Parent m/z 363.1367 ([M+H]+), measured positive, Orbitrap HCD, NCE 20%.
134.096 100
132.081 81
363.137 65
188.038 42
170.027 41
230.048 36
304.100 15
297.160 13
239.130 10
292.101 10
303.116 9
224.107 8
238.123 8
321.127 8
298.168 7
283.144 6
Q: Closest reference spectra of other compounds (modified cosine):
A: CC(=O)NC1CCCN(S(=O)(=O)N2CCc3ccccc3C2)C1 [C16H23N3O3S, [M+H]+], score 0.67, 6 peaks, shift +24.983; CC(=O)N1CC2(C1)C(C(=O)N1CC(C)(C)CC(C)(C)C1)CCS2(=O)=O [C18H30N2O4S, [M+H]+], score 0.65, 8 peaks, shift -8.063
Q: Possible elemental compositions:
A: C18H22N2O4S (-1.7 ppm), C12H25Cl2FN4O3 (+1.8 ppm), C8H18ClF3N10O (-3.2 ppm); 55 CHNOPSFCl formulas within 5 ppm
Q: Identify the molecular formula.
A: C18H22N2O4S
Q: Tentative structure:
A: CC(=O)N1CC2(C1)C(C(=O)N1CCc3ccccc3C1)CCS2(=O)=O
